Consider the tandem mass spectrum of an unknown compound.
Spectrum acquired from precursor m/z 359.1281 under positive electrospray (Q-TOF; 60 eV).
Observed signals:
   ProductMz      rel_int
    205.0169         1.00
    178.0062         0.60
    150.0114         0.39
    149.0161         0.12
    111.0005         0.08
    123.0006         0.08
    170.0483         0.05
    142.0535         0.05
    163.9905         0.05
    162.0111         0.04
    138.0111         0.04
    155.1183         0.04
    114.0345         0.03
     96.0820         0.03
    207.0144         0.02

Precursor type [M+H]+; M(neutral) = 359.1281 - 1.0073 = 358.1208 Da.
Considering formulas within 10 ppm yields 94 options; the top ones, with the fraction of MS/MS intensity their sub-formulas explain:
C16H18N6O2S -1.0 ppm, 89%
C11H19ClN10S +1.4 ppm, 97%
C11H18F4N6OS +2.6 ppm, 72%
C18H19ClN4O2 +3.3 ppm, 99%
C17H19N4O3P +3.8 ppm, 99%
Equally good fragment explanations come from C18H19ClN4O2 and C17H19N4O3P. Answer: C18H19ClN4O2, with +3.3 ppm error and RDBE 11.
The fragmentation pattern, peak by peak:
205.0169 C10H6ClN2O+, loss of C8H14N2O
162.0111 C9H5ClN+, loss of C9H15N3O2
155.1183 C8H15N2O+, loss of C10H5ClN2O
111.0005 C6H4Cl+, loss of C12H16N4O2
Which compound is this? 8-[3-(2-chlorophenyl)-1H-pyrazole-4-carbonyl]-2,8-diazaspiro[4.5]decan-3-one, C18H19ClN4O2, SMILES O=C1CC2(CCN(C(=O)c3c[nH]nc3-c3ccccc3Cl)CC2)CN1.
